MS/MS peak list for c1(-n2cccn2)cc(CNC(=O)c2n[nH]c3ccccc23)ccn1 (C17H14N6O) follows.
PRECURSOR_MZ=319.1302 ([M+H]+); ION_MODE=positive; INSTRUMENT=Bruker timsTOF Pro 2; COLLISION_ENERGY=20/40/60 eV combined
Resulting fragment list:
89.039|0.05,90.034|0.19 C6H4N+,107.060|0.03 C6H7N2+,117.046|0.14 C7H5N2+,118.054|0.03 C7H6N2+,131.061|0.06,136.040|0.02,145.040|1.00 C8H5N2O+
146.072|0.08 C8H8N3+,158.072|0.13 C9H8N3+,164.035|0.03,166.050|0.03,175.098|0.60 C9H11N4+,319.131|0.53 C17H15N6O+
